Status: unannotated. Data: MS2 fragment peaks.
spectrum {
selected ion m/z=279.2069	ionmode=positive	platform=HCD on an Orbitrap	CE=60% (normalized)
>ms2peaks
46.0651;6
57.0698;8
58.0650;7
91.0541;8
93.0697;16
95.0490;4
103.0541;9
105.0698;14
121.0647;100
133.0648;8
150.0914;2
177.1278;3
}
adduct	[M+H]+
neutral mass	278.1994
precursor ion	C16H27N2O2+
diagnostic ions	91.0541 = benzyl/tropylium; 57.0698 = butyl cation
formula	C16H26N2O2
groups	amide; secondary amine; benzene ring
smiles	C(CC)COc1cccc(CCNCC(=O)N(C)C)c1
name	Evenamide
